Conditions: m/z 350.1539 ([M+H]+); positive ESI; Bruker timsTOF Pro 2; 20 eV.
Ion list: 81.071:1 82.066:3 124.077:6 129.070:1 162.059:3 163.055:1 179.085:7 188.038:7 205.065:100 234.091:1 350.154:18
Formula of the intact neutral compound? C17H23N3O3S. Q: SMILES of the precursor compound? NS(=O)(=O)CC1CCN(C(=O)NC2C3Cc4ccccc4C32)CC1.
